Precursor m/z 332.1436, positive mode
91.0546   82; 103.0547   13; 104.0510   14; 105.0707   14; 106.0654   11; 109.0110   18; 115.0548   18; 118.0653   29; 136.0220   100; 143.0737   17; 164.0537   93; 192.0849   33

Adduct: [M+H]+
Neutral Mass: 331.1354
Candidate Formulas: C12H16F3N7O (-1.6 ppm), C17H21N3O2S (+2.6 ppm), C14H20ClF2N5 (-3.6 ppm), C16H23ClFNO3 (+3.8 ppm), C14H25ClF3NS (+4.5 ppm); 55 CHNOPSFCl formulas within 10 ppm
Formula: C17H21N3O2S
Smiles: C(=O)(NCc1cc(C)on1)C(c1ccccc1)N1CCSCC1
Name: N-[(5-methyl-1,2-oxazol-3-yl)methyl]-2-phenyl-2-(thiomorpholin-4-yl)acetamide
Instrument: Bruker timsTOF Pro 2
Collision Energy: 60 eV
Ccs: 180.1
